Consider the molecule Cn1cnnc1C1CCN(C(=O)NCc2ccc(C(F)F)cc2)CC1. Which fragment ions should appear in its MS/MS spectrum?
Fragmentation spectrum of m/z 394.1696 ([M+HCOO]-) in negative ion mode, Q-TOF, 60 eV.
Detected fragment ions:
162.0365|100 = C9H5FNO-; 134.0410|67 = C8H5FN-; 142.0302|43 = C9H4NO-; 162.0310|15; 136.0580|14; 81.0459|10 = C4H5N2-; 114.0433|6
Ion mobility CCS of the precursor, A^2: 191.3
